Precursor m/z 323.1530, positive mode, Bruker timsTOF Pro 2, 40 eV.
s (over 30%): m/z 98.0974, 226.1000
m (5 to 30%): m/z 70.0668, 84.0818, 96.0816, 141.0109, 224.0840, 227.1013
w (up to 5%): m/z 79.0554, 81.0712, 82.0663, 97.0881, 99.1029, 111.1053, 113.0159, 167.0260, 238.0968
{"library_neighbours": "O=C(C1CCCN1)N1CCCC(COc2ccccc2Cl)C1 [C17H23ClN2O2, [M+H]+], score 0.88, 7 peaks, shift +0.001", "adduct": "[M+H]+", "candidate_formulas": "C9H21F3N4O5 (-2.1 ppm), C17H23ClN2O2 (+2.8 ppm), C14H27ClN2O2S (-7.6 ppm); 40 CHNOPSFCl formulas within 10 ppm", "formula": "C17H23ClN2O2", "fragments": "226.1000 C12H17ClNO+; 224.0840 C12H15ClNO+; 141.0109 C7H6ClO+; 98.0974 C6H12N+; 96.0816 C6H10N+; 84.0818 C5H10N+; 70.0668 C4H8N+", "rdbe": "7", "smiles": "O=C(CNC1CC1)N1CCCC(COc2ccccc2Cl)C1"}
